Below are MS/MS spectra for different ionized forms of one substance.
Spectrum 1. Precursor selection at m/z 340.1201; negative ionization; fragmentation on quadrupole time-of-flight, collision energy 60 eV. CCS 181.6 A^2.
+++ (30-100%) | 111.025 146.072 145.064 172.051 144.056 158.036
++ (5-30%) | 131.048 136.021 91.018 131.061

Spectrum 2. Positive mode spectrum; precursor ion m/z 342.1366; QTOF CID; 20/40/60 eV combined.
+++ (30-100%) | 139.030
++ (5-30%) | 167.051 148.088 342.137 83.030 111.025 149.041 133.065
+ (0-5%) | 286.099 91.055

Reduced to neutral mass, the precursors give 341.1274 from 340.1201 as [M-H]-, 341.1293 from 342.1366 as [M+H]+.
{"formula": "C17H16FN5O2", "fragments": "from the [M+H]+ precursor, 167.051 C9H8FO2+, 149.041 C9H6FO+, 133.065 C9H9O+, 111.025 C6H4FO+, 83.030 C5H4F+", "name": "2-ethoxy-3-fluoro-N-[4-methyl-3-(1H-1,2,3,4-tetrazol-1-yl)phenyl]benzamide", "smiles": "CCOc1c(F)cccc1C(=O)Nc1ccc(C)c(-n2cnnn2)c1"}
